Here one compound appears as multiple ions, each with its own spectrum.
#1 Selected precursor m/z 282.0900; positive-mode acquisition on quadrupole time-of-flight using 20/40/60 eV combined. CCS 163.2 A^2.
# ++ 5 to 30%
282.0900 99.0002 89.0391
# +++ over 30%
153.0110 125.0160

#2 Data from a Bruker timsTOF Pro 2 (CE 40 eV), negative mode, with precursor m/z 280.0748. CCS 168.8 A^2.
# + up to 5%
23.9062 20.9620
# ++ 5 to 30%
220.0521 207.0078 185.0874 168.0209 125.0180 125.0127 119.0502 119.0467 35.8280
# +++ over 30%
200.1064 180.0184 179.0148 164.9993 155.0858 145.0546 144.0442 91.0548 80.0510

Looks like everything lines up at 281.0827 from 282.0900 as [M+H]+; 281.0821 from 280.0748 as [M-H]- neutral.
- what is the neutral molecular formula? C14H16ClNO3
- Major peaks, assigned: from the [M-H]- precursor, 164.9993 C8H4ClNO-; 145.0546 C9H7NO-; 144.0442 C9H6NO-; 91.0548 C7H7-; 80.0510 C5H6N-
- What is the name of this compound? 2-[(3-chloro-2-methylphenyl)formamido]-3-cyclopropylpropanoic acid
- What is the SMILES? Cc1c(Cl)cccc1C(=O)NC(CC1CC1)C(=O)O
